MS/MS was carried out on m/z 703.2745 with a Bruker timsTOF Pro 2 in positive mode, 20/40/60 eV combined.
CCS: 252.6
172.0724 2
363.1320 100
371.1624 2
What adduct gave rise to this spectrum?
[2M+Na]+
Which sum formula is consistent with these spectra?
C19H20N2O4
Calculate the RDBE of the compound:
11
